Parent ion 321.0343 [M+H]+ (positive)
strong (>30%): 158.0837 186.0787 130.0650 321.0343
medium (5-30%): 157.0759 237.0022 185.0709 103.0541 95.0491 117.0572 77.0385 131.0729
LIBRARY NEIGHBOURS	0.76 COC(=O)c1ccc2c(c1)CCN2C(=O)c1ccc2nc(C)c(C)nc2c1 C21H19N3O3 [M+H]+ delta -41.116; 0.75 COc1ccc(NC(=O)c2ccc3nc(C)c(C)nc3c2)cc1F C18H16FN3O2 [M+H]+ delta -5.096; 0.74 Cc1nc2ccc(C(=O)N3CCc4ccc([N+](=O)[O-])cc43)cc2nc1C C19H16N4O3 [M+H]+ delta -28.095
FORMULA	C13H13BrN4O
SMILES	CCn1nncc1C(=O)N1CCc2cc(Br)ccc21
INSTRUMENT	Orbitrap ID-X, MSn scans merged into one pseudo-MS2
COLLISION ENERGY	merged NCE 20/30/40/60
